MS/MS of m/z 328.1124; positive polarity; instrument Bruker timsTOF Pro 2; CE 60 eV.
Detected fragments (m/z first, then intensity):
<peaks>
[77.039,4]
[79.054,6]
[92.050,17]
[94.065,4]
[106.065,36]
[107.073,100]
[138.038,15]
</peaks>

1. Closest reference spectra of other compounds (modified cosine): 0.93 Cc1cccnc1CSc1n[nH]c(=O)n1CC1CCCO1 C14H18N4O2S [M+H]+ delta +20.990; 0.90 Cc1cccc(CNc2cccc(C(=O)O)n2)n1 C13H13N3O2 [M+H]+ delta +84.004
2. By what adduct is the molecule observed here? [M+H]+
3. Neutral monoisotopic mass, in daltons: 327.1041
4. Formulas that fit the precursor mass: C11H23Cl2N5S (0.0 ppm), C17H17N3O2S (+3.0 ppm), C14H21ClF3NS (+4.9 ppm), C9H16ClF2N7O2 (+8.9 ppm), C17H14FN3O3 (+9.8 ppm); 58 CHNOPSFCl formulas within 10 ppm
5. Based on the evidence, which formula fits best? C17H17N3O2S
6. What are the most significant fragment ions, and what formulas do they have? 107.073 C7H9N+, 106.065 C7H8N+, 92.050 C6H6N+
7. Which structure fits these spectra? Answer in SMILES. COc1cccc(Cc2nnc(SCc3cncc(C)c3)o2)c1
